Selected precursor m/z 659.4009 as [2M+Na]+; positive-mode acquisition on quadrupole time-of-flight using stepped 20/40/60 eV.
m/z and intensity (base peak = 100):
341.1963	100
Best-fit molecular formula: C17H26N4O2
